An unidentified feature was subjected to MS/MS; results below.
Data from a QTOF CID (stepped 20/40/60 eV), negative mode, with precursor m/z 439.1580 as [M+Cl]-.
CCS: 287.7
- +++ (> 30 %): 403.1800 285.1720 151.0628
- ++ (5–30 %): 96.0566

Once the [M+Cl]- adduct is accounted for, M = 439.1580 - 34.9694 = 404.1886 Da.
My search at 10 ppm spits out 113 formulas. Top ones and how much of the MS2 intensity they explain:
C20H25F5N2O -0.3 ppm, 100%
C20H28N4O3S +1.0 ppm, 100%
C12H24N10O6 +1.4 ppm, 100%
C21H21FN8 +3.2 ppm, 100%
Product-ion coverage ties C20H28N4O3S with C12H24N10O6; formula assigned as C20H28N4O3S (+1.0 ppm, RDBE 9).
Annotated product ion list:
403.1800 C20H27N4O3S-, loss of hydrogen chloride (ClH)
285.1720 C16H21N4O-, loss of C4H7ClO2S
151.0628 C6H7N4O-, loss of C14H21ClO2S
96.0566 C4H6N3-, loss of C16H22ClNO3S
Which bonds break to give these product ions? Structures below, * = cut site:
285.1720 *n1nc(C)cc1NC(=O)CNC(C)(C)c1cccc(C)c1
151.0628 *NCC(=O)Nc1cc(C)nn1*
96.0566 *Nc1cc(C)nn1*
Best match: Cc1cccc(C(C)(C)NCC(=O)Nc2cc(C)nn2C2CCS(=O)(=O)C2)c1 [C20H28N4O3S]
